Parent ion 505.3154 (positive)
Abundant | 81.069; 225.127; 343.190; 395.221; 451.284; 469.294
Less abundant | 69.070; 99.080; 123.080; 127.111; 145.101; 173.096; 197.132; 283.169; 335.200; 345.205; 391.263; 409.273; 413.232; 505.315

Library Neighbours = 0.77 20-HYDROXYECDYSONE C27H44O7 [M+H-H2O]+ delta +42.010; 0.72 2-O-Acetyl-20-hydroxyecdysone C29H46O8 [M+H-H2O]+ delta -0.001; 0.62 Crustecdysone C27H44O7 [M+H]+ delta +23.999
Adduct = [M+H-H2O]+
Formula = C29H46O8
Class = Lipids and lipid-like molecules / Steroids and steroid derivatives
Name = 3-O-Acetyl-20-hydroxyecdysone
Smiles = CC(=O)OC1CC2C(=O)C=C3C(CCC4(C)C(C(C)(O)C(O)CCC(C)(C)O)CCC34O)C2(C)CC1O
Instrument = Orbitrap ID-X, MSn scans merged into one pseudo-MS2
Collision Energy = merged NCE 15/20/40/60
